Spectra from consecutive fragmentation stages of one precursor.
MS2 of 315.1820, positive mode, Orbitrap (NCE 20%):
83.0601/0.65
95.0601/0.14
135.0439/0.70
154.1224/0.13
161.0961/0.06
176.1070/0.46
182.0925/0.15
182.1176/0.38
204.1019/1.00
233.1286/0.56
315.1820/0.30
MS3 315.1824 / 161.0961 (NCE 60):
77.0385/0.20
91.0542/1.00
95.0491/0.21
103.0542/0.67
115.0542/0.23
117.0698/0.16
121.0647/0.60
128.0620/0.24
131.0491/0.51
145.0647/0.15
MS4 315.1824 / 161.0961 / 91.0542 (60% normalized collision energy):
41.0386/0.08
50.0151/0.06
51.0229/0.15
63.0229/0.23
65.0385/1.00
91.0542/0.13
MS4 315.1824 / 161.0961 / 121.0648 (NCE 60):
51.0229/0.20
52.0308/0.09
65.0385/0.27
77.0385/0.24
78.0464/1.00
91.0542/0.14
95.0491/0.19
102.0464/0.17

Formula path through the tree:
C17H23N4O2+, minus C6H10N4O gives C11H13O+, minus C4H6O gives C7H7+
C17H23N4O2+, minus C6H10N4O gives C11H13O+, minus C3H4 gives C8H9O+
Adduct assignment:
[M+H]+
Composition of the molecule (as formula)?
C17H22N4O2
Propose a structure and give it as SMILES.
n1(C)cc(CNC(=O)N2CCCC2c2cccc(OC)c2)cn1
